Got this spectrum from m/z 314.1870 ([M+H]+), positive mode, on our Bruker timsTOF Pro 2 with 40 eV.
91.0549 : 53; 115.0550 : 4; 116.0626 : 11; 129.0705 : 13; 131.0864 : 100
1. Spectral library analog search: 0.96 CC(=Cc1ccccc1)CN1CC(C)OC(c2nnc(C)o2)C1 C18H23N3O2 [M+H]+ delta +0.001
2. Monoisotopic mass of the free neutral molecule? 313.1790
3. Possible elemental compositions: C13H26F3N3S (-0.7 ppm), C9H25FN7O2P (+1.9 ppm), C18H23N3O2 (+2.2 ppm), C8H24FN9OS (-3.6 ppm), C13H21F2N7 (-9.3 ppm); 25 CHNOPSFCl formulas within 10 ppm
4. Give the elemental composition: C18H23N3O2
5. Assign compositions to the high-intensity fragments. 131.0864 C10H11+, 129.0705 C10H9+, 116.0626 C9H8+, 115.0550 C9H7+, 91.0549 C7H7+
6. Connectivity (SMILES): CCc1nnc(C2CN(CC(C)=Cc3ccccc3)CCO2)o1
